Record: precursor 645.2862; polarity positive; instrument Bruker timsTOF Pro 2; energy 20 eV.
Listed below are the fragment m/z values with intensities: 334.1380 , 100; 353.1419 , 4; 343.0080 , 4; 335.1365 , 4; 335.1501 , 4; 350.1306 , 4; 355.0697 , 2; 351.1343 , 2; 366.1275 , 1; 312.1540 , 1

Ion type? [2M+Na]+. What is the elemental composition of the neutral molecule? C15H17N7O. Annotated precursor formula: C30H34N14NaO2+. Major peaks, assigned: 334.1380 C15H17N7NaO+.
